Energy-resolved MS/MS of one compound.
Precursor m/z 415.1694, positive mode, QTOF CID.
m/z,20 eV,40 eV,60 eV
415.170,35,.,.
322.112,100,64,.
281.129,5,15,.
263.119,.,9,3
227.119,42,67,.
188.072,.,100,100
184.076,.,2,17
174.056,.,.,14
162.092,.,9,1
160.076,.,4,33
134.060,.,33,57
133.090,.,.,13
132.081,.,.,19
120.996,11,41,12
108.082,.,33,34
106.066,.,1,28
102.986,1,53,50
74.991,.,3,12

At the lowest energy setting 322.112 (C16H20NO4S+) is the base peak; at the highest, 188.072 (C11H10NO2+) is.
Give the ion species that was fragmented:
[M+H]+
For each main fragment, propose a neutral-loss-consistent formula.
322.112 C16H20NO4S+; 281.129 C17H17N2O2+; 227.119 C14H15N2O+; 188.072 C11H10NO2+; 174.056 C10H8NO2+; 160.076 C10H10NO+; 134.060 C8H8NO+; 133.090 C9H11N+
From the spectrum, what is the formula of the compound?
C22H26N2O4S
Elucidated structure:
Cc1ccc(C(=O)Nc2ccccc2)cc1NC(=O)CCS(=O)(=O)C1CCCC1
